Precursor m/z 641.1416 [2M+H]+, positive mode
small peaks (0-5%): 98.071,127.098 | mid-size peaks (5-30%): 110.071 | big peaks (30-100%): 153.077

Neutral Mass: 320.0667
Formula: C10H11F3N6OS
Smiles: Cc1nnc(CNC(=O)Nc2nc(C(F)(F)F)cs2)n1C
Name: 3-[(4,5-dimethyl-4H-1,2,4-triazol-3-yl)methyl]-1-[4-(trifluoromethyl)-1,3-thiazol-2-yl]urea
Instrument: Bruker timsTOF Pro 2
Collision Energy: 60 eV
Ccs: 231.4
